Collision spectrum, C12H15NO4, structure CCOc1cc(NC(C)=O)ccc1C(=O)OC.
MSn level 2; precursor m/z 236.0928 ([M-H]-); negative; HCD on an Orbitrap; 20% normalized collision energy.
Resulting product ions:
pk 177.043 4 "C9H7NO3-" | pk 192.030 12 "C9H6NO4-" | pk 194.082 8 "C10H12NO3-" | pk 206.045 2 "C10H8NO4-" | pk 207.053 8 "C10H9NO4-" | pk 208.061 8 "C10H10NO4-" | pk 236.092 100 "C12H14NO4-"
